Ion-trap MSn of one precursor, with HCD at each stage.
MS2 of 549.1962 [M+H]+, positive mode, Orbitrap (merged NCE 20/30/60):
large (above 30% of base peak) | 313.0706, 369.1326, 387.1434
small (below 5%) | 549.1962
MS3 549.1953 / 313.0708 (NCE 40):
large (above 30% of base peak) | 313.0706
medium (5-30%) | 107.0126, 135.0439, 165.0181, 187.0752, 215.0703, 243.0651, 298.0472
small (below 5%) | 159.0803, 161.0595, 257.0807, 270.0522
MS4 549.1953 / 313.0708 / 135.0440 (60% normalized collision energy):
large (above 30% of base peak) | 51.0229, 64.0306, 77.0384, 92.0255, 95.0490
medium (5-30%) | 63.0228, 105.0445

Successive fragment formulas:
C27H33O12+, minus C10H20O6 gives C17H13O6+
- Give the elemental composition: C27H32O12
- What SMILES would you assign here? COc1ccc(-c2oc3c(CCC(C)(C)O)c(OC4OC(CO)C(O)C(O)C4O)cc(O)c3c(=O)c2O)cc1
- Common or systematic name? Maohuoside A
